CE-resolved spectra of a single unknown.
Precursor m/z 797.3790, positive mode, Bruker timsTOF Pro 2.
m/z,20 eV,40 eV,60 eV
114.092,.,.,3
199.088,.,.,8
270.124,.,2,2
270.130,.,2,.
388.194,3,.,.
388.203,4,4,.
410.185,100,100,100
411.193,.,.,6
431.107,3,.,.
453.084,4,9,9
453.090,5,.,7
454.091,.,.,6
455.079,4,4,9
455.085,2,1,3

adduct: [2M+Na]+
formula: C24H25N3O2
smiles: O=C(NC1CC1c1ccccc1)C1CCOC1c1cnn(Cc2ccccc2)c1
name: (2S,3S)-2-(1-benzyl-1H-pyrazol-4-yl)-N-(2-phenylcyclopropyl)oxolane-3-carboxamide
